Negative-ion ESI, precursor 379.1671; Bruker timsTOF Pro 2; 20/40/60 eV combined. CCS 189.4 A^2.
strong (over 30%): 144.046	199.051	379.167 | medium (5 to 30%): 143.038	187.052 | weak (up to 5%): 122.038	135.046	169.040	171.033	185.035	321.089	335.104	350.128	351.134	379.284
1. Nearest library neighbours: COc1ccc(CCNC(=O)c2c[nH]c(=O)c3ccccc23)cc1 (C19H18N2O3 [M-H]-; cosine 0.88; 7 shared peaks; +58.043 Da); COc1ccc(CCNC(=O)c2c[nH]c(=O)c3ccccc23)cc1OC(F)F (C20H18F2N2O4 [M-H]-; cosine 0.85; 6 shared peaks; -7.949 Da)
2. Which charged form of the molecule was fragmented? [M-H]-
3. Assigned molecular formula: C22H24N2O4
4. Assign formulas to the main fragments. 199.051 C11H7N2O2-, 187.052 C10H7N2O2-, 144.046 C9H6NO-
5. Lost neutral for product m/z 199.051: C11H16O2
6. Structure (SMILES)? CCOc1ccc(CCNC(=O)c2c[nH]c(=O)c3ccccc23)cc1OCC
